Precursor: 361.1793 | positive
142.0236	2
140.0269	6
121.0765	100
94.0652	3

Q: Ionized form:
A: [M+H]+
Q: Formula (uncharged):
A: C19H25ClN4O
Q: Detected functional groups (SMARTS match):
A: amide; aniline nitrogen; benzene ring; pyrazole; aryl chloride
Q: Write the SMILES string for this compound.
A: CC(C)(C)n1ncc2c1CCCC2NC(=O)CNc1ccccc1Cl
Q: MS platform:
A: Bruker timsTOF Pro 2
Q: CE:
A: 40 eV
Q: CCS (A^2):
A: 185.9
